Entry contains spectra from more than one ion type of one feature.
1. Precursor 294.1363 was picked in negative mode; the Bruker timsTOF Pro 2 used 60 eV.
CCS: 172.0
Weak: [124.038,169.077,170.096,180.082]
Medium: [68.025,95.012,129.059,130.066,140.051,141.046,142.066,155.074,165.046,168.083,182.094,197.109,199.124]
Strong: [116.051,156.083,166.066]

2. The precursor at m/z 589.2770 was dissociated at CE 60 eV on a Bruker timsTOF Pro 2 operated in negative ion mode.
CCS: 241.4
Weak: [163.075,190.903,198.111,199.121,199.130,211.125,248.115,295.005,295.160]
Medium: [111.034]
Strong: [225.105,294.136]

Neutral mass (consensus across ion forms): 295.1436 from 294.1363 as [M-H]-, 295.1421 from 589.2770 as [2M-H]-
Anyone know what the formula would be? C16H17N5O
Top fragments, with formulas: from the [2M-H]- precursor, 294.136 C16H16N5O-, 225.105 C14H13N2O-, 211.125 C14H15N2-
Compound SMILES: O=C(c1c[nH]nn1)N1CCCCC1c1cc2ccccc2[nH]1
